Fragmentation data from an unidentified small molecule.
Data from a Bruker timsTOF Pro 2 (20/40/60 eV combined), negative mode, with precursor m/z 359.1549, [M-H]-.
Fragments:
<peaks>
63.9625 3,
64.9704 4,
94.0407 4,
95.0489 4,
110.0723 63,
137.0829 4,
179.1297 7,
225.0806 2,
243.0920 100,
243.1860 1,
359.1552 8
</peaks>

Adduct [M-H]- -> M = 359.1549 + 1.0073 = 360.1622 Da
Of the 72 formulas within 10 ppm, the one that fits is C18H24N4O2S (+0.5 ppm, RDBE 9).
Fragment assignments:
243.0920 C9H15N4O2S-, loss of C9H8
179.1297 C9H15N4-, loss of C9H8O2S
137.0829 C6H9N4-, loss of C12H14O2S
110.0723 C5H8N3-, loss of C13H15NO2S
94.0407 C4H4N3-, loss of C14H19NO2S
Annotation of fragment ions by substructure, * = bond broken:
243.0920 *S(=O)(=O)NC1CCCn2nc(C(C)C)nc21
179.1297 *NC1CCCn2nc(C(C)C)nc21
137.0829 *NC1CCCn2nc(*)nc21
110.0723 *c1nc(C(C)C)nn1*
Annotation: CC(C)c1nc2n(n1)CCCC2NS(=O)(=O)C1Cc2ccccc2C1, C18H24N4O2S
Exact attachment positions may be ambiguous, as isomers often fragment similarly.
